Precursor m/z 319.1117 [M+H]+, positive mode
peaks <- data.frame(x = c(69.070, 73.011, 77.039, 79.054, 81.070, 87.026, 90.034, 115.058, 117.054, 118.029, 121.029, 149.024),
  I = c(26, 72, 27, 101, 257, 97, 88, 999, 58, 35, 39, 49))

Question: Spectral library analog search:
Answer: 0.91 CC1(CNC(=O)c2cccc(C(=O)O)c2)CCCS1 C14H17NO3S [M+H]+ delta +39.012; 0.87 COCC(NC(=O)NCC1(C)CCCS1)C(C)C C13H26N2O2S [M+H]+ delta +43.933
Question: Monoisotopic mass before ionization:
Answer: 318.1038
Question: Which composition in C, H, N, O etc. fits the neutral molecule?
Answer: C16H18N2O3S
Question: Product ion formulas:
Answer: 115.058 C6H11S+; 81.070 C6H9+; 79.054 C6H7+
Question: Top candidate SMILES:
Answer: Cc1nnc(-c2cccc(C(=O)OCC3CCSCC3)c2)o1
Question: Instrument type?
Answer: Bruker timsTOF Pro 2
Question: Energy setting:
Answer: 60 eV
Question: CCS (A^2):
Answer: 170.3
